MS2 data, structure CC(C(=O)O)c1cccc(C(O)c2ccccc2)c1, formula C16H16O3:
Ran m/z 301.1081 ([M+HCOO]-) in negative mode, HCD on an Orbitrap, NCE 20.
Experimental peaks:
> 30 %: 209.0962 243.1016. 5–30 %: 199.0756 211.1118 255.1017 261.1122. ≤ 5 %: 121.0287 137.0599 181.0654 197.0598 225.0908.
